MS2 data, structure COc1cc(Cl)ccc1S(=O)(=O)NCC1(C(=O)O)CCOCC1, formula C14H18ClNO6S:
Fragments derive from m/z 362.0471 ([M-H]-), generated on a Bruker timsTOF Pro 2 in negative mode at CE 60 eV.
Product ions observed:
77.966 / 0.94 NO2S-
78.974 / 0.12 HNO2S-
79.981 / 0.14 H2NO2S-
126.012 / 0.06
140.999 / 1.00
141.983 / 0.05
187.958 / 0.44 C6H3ClNO2S-
189.974 / 0.03 C6H5ClNO2S-
219.984 / 0.46 C7H7ClNO3S-
Collision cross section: 176.0
